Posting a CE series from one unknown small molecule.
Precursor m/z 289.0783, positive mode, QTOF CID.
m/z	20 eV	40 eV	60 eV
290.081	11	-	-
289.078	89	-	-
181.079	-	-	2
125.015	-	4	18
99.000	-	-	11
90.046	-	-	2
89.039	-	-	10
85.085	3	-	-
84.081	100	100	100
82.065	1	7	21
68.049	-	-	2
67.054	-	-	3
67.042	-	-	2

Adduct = [M+H]+
Formula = C12H17ClN2O2S
Smiles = S(=O)(=O)(NC1CCNCC1)c1ccc(C)cc1Cl
